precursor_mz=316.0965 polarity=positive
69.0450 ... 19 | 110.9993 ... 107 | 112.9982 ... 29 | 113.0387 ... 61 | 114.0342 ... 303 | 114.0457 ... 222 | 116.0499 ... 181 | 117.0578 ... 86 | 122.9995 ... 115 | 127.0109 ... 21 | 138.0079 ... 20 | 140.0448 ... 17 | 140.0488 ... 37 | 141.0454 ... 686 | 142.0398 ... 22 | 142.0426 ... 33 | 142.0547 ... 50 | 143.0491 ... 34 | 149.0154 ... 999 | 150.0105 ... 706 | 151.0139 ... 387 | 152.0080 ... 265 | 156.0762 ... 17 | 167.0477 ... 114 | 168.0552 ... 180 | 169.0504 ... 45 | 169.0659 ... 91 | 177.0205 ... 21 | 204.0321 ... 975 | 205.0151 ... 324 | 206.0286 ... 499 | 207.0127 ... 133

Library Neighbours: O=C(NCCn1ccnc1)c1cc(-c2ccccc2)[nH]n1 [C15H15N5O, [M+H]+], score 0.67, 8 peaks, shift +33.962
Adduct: [M+H]+
Neutral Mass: 315.0887
Formula: C15H14ClN5O
Precursor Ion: C15H15ClN5O+
Fragments: 205.0151 C10H6ClN2O+, 204.0321 C10H7ClN3+, 168.0552 C10H6N3+, 141.0454 C9H5N2+, 110.9993 C6H4Cl+
Smiles: c1cccc(-c2cc(C(=O)NCCn3ccnc3)n[nH]2)c1Cl
Instrument: Bruker timsTOF Pro 2
Collision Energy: 60 eV
Ccs: 177.9
